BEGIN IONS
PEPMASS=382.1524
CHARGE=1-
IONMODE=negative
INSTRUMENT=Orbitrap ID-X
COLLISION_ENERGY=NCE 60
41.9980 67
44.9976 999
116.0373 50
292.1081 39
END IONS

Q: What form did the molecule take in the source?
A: [M+HCOO]-
Q: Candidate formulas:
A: C18H19N5O2 (+1.0 ppm), C16H24N3O3P (-3.9 ppm), C17H23NO6 (+4.9 ppm); 19 CHNOPSFCl formulas within 5 ppm
Q: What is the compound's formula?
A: C18H19N5O2
Q: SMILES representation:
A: CC(C)(C)c1ccc(Oc2nnnn2-c2ccc(C(N)=O)cc2)cc1
